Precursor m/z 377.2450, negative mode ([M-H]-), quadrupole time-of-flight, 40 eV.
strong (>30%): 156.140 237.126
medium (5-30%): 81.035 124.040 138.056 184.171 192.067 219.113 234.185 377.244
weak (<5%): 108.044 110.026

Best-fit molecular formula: C21H34N2O4. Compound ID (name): N-{[1-(3-ethyl-4,4-dimethylpentanoyl)-4-hydroxypiperidin-4-yl]methyl}-3-methylfuran-2-carboxamide. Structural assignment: CCC(CC(=O)N1CCC(O)(CNC(=O)c2occc2C)CC1)C(C)(C)C.
